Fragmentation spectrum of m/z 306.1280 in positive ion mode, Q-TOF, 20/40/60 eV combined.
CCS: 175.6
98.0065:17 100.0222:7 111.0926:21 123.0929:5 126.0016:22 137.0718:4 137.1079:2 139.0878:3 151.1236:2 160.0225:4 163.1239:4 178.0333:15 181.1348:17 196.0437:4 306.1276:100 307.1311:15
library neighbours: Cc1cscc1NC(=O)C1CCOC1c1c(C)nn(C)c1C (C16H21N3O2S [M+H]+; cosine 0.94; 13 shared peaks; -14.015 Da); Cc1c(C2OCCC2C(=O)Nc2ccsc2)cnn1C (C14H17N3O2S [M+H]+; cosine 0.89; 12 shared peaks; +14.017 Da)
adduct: [M+H]+
neutral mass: 305.1198
formula: C15H19N3O2S
smiles: Cc1nn(C)c(C)c1C1OCCC1C(=O)Nc1ccsc1
